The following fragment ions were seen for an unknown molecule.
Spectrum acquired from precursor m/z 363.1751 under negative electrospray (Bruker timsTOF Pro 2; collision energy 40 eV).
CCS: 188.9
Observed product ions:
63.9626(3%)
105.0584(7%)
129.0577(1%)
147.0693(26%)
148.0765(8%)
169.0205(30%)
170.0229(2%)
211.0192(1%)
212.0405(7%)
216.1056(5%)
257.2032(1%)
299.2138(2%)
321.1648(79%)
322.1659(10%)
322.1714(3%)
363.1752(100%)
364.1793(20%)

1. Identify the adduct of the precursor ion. [M-H]-
2. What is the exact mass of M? 364.1821
3. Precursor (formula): C19H27N2O3S-
4. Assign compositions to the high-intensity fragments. 321.1648 C17H25N2O2S-, 169.0205 C7H7NO2S-, 147.0693 C9H9NO-
5. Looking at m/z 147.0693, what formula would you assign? C9H9NO-
6. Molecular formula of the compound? C19H28N2O3S
7. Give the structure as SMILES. C12(C)CCC(C1)C(C)(C)C2NS(=O)(=O)c1ccc(C)c(NC(C)=O)c1
